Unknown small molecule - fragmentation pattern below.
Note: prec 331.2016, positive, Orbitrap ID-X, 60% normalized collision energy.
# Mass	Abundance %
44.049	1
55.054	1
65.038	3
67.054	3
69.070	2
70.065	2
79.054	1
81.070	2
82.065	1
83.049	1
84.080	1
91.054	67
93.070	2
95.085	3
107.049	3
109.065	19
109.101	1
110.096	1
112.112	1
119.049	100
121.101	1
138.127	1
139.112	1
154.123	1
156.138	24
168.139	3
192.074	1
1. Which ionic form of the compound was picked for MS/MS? [M+H]+
2. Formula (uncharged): C19H26N2O3
3. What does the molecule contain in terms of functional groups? amide; benzene ring; pyrrolidine
4. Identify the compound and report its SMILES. Cc1ccccc1C(=O)NCC(=O)N1CCC(C2CCOCC2)C1
